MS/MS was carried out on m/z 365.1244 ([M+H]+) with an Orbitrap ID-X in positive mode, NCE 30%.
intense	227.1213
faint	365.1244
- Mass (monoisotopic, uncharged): 364.1181
- Which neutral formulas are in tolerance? C19H16N4O4 (-0.1 ppm), C14H19F3N4O2S (-2.6 ppm), C13H22Cl2N6O2 (-2.8 ppm), C20H12N8 (-3.8 ppm), C19H19ClF2N2O (+4.7 ppm); 55 CHNOPSFCl formulas within 5 ppm
- Suggest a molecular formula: C14H19F3N4O2S
- Major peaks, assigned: 227.1213 C11H19N2OS+
- Compound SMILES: O=C(C1CCCN(Cc2nnc(C(F)(F)F)o2)C1)N1CCSCC1
- What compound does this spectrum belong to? 4-(1-{[5-(trifluoromethyl)-1,3,4-oxadiazol-2-yl]methyl}piperidine-3-carbonyl)thiomorpholine
